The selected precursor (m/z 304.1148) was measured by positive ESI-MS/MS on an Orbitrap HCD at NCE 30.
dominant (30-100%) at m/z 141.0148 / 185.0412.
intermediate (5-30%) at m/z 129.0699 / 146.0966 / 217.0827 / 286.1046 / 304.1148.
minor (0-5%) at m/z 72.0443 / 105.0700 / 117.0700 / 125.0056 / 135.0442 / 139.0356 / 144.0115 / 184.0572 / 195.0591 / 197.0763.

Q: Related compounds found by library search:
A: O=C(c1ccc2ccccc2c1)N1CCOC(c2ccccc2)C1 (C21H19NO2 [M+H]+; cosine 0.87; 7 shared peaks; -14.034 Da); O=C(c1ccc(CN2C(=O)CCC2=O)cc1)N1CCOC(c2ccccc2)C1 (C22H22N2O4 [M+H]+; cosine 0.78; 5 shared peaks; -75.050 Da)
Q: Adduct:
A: [M+H]+
Q: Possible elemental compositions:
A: C8H18FN3O8 (-0.9 ppm), C17H15F2NO2 (+1.4 ppm), C7H22ClN7S2 (+2.8 ppm); 22 CHNOPSFCl formulas within 5 ppm
Q: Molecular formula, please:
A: C17H15F2NO2
Q: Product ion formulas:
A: 185.0412 C9H7F2O2+; 146.0966 C10H12N+; 141.0148 C7H3F2O+
Q: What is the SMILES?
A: O=C(c1c(F)cccc1F)N1CCOC(c2ccccc2)C1
